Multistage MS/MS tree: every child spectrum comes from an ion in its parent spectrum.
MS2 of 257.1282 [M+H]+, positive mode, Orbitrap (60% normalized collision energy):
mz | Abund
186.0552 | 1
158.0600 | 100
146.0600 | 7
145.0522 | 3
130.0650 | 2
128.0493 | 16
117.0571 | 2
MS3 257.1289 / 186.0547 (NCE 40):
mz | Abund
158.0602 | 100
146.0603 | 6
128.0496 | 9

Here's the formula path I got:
C15H17N2O2+, minus C4H9N gives C11H8NO2+
Neutral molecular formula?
C15H16N2O2
Which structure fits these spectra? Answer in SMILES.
CC1CN(C(=O)COc2cccc3cccnc23)C1
